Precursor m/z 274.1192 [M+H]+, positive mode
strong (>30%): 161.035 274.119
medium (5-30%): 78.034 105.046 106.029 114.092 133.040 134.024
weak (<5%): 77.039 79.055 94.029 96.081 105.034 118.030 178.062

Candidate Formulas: C9H18F3N3OS (-1.3 ppm), C14H15N3O3 (+2.1 ppm), C9H16ClN7O (+5.3 ppm); 24 CHNOPSFCl formulas within 10 ppm
Formula: C14H15N3O3
Fragments: 161.035 C8H5N2O2+; 133.040 C7H5N2O+; 114.092 C6H12NO+
Groups: amide; alcohol; piperidine; pyrrolidine; furan; pyrazole
Smiles: O=C(c1cc(-c2ccoc2)n[nH]1)N1CC2C(CO)C2C1
Instrument: Bruker timsTOF Pro 2
Collision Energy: 20/40/60 eV combined
